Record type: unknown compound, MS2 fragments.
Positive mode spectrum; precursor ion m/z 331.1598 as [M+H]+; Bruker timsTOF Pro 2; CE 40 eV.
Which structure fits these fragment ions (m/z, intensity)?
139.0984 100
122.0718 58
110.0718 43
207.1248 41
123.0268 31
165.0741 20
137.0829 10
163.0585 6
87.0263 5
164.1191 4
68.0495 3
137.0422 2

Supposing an [M+H]+ ion, M works out to 331.1598 - 1.0073 = 330.1525 Da.
Taking C17H22N4OS from the 45 candidates at 10 ppm (+3.3 ppm error, RDBE 9).
Sub-formulas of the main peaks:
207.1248 C10H15N4O+, loss of C7H8S
139.0984 C6H11N4+, loss of C11H12OS
123.0268 C7H7S+, loss of C10H16N4O
122.0718 C6H8N3+, loss of C11H15NOS
110.0718 C5H8N3+, loss of C12H15NOS
Substructures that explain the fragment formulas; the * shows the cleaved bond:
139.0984 *NCc1nnc2n1CCC2
123.0268 *C(*)Sc1ccccc1
122.0718 *Cc1nnc2n1CCC2
110.0718 *c1nnc2n1CCC2
Verdict: c1ccccc1SC(C(=O)NCc1nnc2n1CCC2)C(C)C (formula C17H22N4OS).
